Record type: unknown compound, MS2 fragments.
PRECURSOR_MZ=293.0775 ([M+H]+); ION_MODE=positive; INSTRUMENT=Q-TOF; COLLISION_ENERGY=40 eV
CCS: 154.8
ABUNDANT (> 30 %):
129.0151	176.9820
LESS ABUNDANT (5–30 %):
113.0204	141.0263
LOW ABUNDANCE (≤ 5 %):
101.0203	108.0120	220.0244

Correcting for [M+H]+, the parent compound comes out at 293.0775 - 1.0073 = 292.0702 Da.
A 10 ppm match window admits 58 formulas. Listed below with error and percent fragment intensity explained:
C14H16N2OS2 -0.6 ppm, 97%
C13H12N2O6 +2.4 ppm, 97%
C11H14F2N2O3S +3.1 ppm, 100%
C7H13FN8S2 +4.7 ppm, 98%
C8H13ClN6O4 +5.3 ppm, 99%
Annotation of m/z 108.0120 as C2H6NO2S+ requires C11H14F2N2O3S; C8H13ClN6O4 cannot supply it.
The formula C11H14F2N2O3S best accounts for the observed fragments, at +3.1 ppm and RDBE 5.
Fragments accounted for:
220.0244 C8H8F2NO2S+, loss of C3H7NO
176.9820 C6H3F2O2S+, loss of C5H12N2O
113.0204 C6H3F2+, loss of C5H12N2O3S
Parts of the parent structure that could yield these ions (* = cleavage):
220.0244 *CN(C)S(=O)(=O)c1c(F)cccc1F
176.9820 *S(=O)(=O)c1c(F)cccc1F
113.0204 *c1c(F)cccc1F
What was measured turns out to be CN(C)C(=O)CN(C)S(=O)(=O)c1c(F)cccc1F, i.e. C11H14F2N2O3S.
